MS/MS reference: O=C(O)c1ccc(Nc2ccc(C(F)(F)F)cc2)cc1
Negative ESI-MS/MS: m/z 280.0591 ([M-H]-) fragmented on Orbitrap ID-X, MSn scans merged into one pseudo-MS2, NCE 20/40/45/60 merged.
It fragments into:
73.008 : 6% [C6H-]
176.051 : 3% [C13H6N-]
196.057 : 14% [C13H7FN-]
214.067 : 3% [C13H9FNO-]
215.055 : 3% [C13H7F2N-]
216.063 : 7% [C13H8F2N-]
236.069 : 100% [C13H9F3N-]
280.058 : 38% [C14H9F3NO2-]
